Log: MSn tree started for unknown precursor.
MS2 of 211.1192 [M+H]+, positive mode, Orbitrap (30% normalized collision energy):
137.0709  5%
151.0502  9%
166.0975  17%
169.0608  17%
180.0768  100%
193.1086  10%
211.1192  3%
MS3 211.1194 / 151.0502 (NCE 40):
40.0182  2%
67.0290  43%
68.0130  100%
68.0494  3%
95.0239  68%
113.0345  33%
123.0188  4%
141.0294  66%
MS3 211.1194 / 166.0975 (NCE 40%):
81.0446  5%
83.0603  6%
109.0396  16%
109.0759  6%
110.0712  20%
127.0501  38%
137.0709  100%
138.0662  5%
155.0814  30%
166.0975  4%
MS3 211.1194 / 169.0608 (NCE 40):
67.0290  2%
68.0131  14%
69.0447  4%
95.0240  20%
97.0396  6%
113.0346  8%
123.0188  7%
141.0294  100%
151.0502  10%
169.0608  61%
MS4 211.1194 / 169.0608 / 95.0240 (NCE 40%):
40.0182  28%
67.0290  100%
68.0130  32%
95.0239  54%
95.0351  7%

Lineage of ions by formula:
C9H15N4O2+, minus C2H8N2 gives C7H7N2O2+
C9H15N4O2+, minus CH3NO gives C8H12N3O+
Question: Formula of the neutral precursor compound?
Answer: C9H14N4O2
Question: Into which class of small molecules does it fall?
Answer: Carboxylic acids and derivatives / Carboxylic acid derivatives
Question: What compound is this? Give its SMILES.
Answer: c1(C(=O)NC)ncn(CC)c1C(=O)NC
Question: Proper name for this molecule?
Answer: Etimizol
